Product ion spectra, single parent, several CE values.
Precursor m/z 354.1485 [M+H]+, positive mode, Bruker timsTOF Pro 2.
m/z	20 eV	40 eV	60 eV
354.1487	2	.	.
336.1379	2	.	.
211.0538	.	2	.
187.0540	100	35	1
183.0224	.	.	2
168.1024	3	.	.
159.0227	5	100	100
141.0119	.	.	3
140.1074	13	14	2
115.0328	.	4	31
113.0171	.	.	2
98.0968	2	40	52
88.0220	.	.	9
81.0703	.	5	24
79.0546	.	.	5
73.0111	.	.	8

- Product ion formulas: 140.1074 C8H14NO+, 115.0328 C4H7N2S+, 98.0968 C6H12N+, 81.0703 C6H9+
- Which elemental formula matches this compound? C16H23N3O4S
- Identify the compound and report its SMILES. c1(NC(=O)C(NC(C)=O)C2CCCC2)nc(C)c(C(=O)OCC)s1
